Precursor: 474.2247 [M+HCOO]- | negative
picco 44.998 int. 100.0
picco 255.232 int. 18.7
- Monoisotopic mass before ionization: 429.2264
- Empirical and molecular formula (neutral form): C23H31N3O5
- Precursor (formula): C24H32N3O7-
- Ring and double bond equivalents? 10
- Present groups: amide, methoxy, tertiary amine, aniline nitrogen, benzene ring, piperazine
- SMILES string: COc1ccccc1N1CCN(CCNC(=O)c2cc(OC)c(OC)c(OC)c2)CC1
- MS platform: Orbitrap ID-X
- Energy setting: merged NCE 20/30/60
